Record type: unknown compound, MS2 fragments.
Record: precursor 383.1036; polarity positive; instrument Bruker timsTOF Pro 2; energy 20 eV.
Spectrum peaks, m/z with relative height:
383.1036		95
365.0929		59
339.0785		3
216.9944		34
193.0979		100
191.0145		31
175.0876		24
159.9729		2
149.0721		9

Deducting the [M+H]+ adduct from the precursor gives 383.1036 - 1.0073 = 382.0963 Da.
formula_candidates=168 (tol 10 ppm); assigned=C17H20Cl2N4O2; error=0.0 ppm; rdbe=9
So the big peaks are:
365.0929 C17H19Cl2N4O+, loss of water (H2O)
339.0785 C15H17Cl2N4O+, loss of C2H4O
216.9944 C8H7Cl2N2O+, loss of C9H14N2O
193.0979 C10H13N2O2+, loss of C7H8Cl2N2
191.0145 C7H9Cl2N2+, loss of C10H12N2O2
Assign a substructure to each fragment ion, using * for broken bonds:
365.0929 *C(C)Cc1c(C(*)C)nn(C)c1C(=O)N(C)Cc1ncc(Cl)cc1Cl
216.9944 *C(=O)N(C)Cc1ncc(Cl)cc1Cl
193.0979 *C(=O)c1c2c(nn1C)C(C)OC(C)C2
191.0145 *N(C)Cc1ncc(Cl)cc1Cl
Structure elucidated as c1nc(CN(C)C(=O)c2c3c(nn2C)C(C)OC(C)C3)c(Cl)cc1Cl; its formula is C17H20Cl2N4O2.
